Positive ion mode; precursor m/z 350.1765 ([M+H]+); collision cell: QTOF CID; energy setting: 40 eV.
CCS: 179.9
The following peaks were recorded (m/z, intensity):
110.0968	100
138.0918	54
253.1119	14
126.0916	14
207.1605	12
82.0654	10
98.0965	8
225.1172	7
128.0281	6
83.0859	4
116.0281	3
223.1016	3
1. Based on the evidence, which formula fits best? C15H23N7OS
2. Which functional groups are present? amide; tertiary amine; piperidine
3. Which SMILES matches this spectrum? Cc1nc(C)n(CC2CCCCN2CC(=O)Nc2nnc(C)s2)n1
